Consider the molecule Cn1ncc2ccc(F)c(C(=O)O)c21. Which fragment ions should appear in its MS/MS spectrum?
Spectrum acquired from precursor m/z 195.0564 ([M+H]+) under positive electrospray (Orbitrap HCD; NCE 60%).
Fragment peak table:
idx, m/z, intensità (%)
1, 195.056, 10
2, 177.046, 10
3, 149.051, 25
4, 136.043, 24
5, 134.027, 20
6, 126.035, 58
7, 123.035, 14
8, 123.024, 6
9, 122.040, 32
10, 116.036, 12
11, 113.039, 16
12, 110.040, 6
13, 109.032, 7
14, 108.024, 100
15, 106.028, 7
16, 104.049, 6
17, 90.033, 6
18, 83.029, 19
19, 75.023, 6
